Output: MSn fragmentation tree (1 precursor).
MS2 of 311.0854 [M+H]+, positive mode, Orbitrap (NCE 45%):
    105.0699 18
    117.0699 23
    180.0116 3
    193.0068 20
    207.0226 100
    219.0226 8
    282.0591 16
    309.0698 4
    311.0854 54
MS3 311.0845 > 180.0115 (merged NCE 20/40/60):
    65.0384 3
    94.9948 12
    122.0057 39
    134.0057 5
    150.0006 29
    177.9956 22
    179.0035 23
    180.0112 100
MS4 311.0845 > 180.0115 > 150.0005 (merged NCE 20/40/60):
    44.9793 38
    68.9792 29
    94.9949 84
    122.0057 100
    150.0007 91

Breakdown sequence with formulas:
C17H15N2O2S+ -(C9H9N)-> C8H6NO2S+ -(CH2O)-> C7H4NOS+
Question: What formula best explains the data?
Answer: C17H14N2O2S
Question: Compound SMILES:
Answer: c1ccc2c(c1)CCN(c1nc3cc4c(cc3s1)OCO4)C2
